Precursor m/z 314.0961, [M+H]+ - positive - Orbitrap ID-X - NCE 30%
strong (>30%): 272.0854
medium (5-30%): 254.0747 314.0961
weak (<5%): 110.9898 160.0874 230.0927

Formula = C16H15N3O2S
Rdbe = 11
Smiles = CC(=O)N=c1n(C)c2ccccc2n1CC(=O)c1cccs1
